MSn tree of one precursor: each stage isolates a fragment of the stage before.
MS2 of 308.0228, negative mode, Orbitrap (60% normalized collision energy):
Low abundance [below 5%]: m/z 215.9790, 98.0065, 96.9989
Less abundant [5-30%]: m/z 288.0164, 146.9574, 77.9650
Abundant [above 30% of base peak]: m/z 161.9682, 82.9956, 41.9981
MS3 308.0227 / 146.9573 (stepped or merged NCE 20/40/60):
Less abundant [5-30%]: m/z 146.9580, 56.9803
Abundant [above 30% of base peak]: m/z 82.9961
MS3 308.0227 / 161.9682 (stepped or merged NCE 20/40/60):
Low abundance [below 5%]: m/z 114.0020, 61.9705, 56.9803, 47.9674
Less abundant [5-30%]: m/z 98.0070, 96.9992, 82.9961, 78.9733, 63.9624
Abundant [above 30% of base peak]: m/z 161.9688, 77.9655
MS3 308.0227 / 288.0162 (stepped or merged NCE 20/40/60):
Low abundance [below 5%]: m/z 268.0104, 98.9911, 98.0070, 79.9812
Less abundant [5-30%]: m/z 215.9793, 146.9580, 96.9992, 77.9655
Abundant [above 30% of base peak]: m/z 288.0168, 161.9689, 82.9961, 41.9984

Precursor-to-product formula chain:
C11H12F2NO3S2-, minus C7H9F2NO gives C4H3O2S2-
C11H12F2NO3S2-, minus C7H8F2O gives C4H4NO2S2-
C11H12F2NO3S2-, minus FH gives C11H11FNO3S2-
Adduct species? [M-H]-. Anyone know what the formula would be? C11H13F2NO3S2. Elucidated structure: O=C(NS(=O)(=O)c1ccsc1)C1CCCC(F)(F)C1.
